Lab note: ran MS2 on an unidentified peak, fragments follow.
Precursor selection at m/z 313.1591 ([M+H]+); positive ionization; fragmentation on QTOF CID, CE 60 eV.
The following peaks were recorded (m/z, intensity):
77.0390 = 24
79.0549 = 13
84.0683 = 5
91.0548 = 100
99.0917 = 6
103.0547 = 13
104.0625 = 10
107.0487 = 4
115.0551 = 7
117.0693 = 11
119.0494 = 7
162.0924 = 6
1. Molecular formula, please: C15H24N2O3S
2. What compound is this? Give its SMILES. COc1ccc(C(C)C)cc1S(=O)(=O)N1CCN(C)CC1
